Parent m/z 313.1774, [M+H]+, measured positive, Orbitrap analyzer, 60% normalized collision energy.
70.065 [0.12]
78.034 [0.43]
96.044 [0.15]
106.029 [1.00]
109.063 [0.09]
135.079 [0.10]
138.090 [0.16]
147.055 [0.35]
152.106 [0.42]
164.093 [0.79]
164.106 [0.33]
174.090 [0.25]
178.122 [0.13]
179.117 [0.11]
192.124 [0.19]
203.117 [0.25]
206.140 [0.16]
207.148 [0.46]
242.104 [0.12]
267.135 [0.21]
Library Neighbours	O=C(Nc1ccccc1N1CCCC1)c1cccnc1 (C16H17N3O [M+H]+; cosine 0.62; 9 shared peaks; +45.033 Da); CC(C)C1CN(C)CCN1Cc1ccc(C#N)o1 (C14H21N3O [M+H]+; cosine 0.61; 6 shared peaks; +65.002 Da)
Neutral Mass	312.1699
Candidate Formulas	C14H29ClO5 (-0.7 ppm), C16H20N6O (+0.8 ppm), C16H28N2S2 (+2.3 ppm), C14H30FO2PS (+4.2 ppm), C14H25N4O2P (-4.4 ppm); 14 CHNOPSFCl formulas within 5 ppm
Formula	C16H20N6O
Precursor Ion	C16H21N6O+
Smiles	CN(C)c1nc(N2CCCC2)ncc1NC(=O)c1cccnc1
